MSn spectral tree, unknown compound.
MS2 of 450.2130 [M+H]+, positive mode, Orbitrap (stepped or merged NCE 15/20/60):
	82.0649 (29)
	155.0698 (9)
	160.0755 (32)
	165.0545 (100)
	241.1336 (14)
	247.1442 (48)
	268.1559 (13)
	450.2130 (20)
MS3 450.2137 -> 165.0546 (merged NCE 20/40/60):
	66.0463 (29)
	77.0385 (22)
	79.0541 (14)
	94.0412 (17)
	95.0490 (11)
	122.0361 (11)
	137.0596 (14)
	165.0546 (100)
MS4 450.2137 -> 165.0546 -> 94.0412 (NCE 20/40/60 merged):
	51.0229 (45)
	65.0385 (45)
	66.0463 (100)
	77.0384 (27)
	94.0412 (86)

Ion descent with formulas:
C24H28N5O4+ -(C15H19N5O)-> C9H9O3+ -(C3H3O2)-> C6H6O+
- Which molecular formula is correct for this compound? C24H27N5O4
- Structure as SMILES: COc1ccc(C(=O)NC2CCN(C(=O)c3cn(-c4ccccc4C)nn3)CC2)cc1OC
